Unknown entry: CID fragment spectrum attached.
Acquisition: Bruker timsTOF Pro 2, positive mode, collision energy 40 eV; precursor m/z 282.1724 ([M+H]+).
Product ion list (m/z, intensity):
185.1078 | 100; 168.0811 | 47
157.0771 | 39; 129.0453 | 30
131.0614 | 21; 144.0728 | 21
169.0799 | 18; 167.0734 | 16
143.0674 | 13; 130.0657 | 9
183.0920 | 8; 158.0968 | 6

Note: [M+H]+ assumed; M = 282.1724 - 1.0073 = 281.1651 Da.
Note: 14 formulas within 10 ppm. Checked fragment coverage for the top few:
C16H19N5 +3.8 ppm, 84%
C11H25FN3O2P -6.1 ppm, 36%
C8H23N7O2S +6.2 ppm, 58%
For C16H19N5, m/z 130.0657 corresponds to C9H8N+; C8H23N7O2S offers no such fragment.
C16H19N5 accounts for the largest share of fragment intensity and is selected (+3.8 ppm, RDBE 10).
Formulas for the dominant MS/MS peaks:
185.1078 C12H13N2+, loss of C4H7N3
168.0811 C12H10N+, loss of C4H10N4
157.0771 C10H9N2+, loss of C6H11N3
131.0614 C8H7N2+, loss of C8H13N3
129.0453 C8H5N2+, loss of C8H15N3
Output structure N#Cc1ccccc1N1CCCC(NCc2cc[nH]n2)C1, formula C16H19N5.
